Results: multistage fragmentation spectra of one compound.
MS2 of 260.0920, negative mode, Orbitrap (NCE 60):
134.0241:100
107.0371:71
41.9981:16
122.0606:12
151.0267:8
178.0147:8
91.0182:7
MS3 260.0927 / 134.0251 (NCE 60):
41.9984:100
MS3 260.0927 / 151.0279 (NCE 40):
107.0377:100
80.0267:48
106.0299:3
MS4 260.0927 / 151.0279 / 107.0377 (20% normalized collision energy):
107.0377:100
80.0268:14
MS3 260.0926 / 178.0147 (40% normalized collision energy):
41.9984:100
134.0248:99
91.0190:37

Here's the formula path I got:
C14H14NO4-, minus C7H10O2 gives C7H4NO2-
C14H14NO4-, minus C7H9O gives C7H5NO3-, minus CO2 gives C6H5NO-
C14H14NO4-, minus C6H10 gives C8H4NO4-
{"adduct": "[M-H]-", "formula": "C14H15NO4", "smiles": "COc1cc(NC(=O)C2CC=CC2)ccc1C(=O)O", "name": "4-(cyclopent-3-ene-1-amido)-2-methoxybenzoic acid"}
